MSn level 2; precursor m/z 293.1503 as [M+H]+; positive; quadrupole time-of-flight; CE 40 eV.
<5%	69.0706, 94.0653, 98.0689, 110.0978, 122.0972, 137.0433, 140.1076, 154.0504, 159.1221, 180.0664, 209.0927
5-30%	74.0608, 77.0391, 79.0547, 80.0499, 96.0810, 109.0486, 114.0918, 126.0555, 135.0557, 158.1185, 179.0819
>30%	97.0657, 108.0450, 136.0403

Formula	C15H20N2O4
Smiles	Cc1cnc(C(=O)N2CCOC3(CCCOC3)C2)c(O)c1
